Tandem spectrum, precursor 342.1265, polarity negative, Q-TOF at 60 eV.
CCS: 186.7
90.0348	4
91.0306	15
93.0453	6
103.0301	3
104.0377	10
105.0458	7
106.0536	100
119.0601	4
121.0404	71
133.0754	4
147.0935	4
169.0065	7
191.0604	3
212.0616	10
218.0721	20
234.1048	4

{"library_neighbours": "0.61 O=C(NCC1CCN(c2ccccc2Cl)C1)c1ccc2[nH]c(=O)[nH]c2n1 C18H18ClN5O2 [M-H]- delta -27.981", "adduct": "[M-H]-", "candidate_formulas": "C11H26N3O5PS (+2.0 ppm), C18H21N3O2S (-4.9 ppm), C15H19F6NO (-9.6 ppm); 59 CHNOPSFCl formulas within 10 ppm", "formula": "C18H21N3O2S", "smiles": "CCCS(=O)(=O)Nc1cccc(NC(C)c2cccc(C#N)c2)c1", "name": "N-(3-{[1-(3-cyanophenyl)ethyl]amino}phenyl)propane-1-sulfonamide"}
